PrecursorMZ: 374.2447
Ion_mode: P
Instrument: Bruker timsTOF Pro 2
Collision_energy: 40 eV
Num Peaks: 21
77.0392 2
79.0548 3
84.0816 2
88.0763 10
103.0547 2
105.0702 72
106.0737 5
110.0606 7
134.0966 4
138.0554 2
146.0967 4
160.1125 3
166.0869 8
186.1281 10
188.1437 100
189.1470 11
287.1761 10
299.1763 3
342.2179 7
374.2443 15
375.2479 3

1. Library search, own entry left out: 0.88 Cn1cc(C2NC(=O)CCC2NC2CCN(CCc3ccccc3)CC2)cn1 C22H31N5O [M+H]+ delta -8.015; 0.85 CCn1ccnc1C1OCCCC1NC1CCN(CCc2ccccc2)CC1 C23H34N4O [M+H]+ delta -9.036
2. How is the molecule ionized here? [M+H]+
3. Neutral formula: C21H31N3O3
4. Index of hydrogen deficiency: 8
5. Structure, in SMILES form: COCCN1CC(C(=O)NC2CCN(CCc3ccccc3)CC2)CC1=O
